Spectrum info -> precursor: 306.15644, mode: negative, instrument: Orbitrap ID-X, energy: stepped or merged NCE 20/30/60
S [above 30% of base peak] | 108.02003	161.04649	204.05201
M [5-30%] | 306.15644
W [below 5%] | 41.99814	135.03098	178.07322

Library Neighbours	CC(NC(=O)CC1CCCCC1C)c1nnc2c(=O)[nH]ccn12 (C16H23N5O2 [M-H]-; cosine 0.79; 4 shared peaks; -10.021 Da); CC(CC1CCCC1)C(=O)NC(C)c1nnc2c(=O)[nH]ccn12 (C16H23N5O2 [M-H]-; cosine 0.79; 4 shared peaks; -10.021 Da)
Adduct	[M-H]-
Neutral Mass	307.1644
Formula	C14H21N5O3
Diagnostic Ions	41.99814 = cyanate
Rdbe	7
Groups	carbamate
Smiles	CC(C)CC(C)OC(=O)NC(C)c1nnc2c(=O)[nH]ccn12
